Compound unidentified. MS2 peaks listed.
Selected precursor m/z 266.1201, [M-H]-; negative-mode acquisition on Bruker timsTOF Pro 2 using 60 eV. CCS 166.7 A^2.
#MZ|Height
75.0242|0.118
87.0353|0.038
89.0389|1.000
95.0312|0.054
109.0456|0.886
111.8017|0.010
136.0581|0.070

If [M-H]- is correct, the neutral compound is 266.1201 + 1.0073 = 267.1274 Da.
Accurate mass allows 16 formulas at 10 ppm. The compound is C14H18FNO3 (+1.1 ppm, 6 rings plus double bonds).
My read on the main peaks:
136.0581 C8H7FN-, loss of C6H10O3
109.0456 C7H6F-, loss of C7H11NO3
95.0312 C6H4F-, loss of C8H13NO3
89.0389 C7H5-, loss of C7H12FNO3
75.0242 C6H3-, loss of C8H14FNO3
Pretty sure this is 2-{[(3-fluorophenyl)methyl][(oxolan-2-yl)methyl]amino}acetic acid, C14H18FNO3, SMILES O=C(O)CN(Cc1cccc(F)c1)CC1CCCO1.
The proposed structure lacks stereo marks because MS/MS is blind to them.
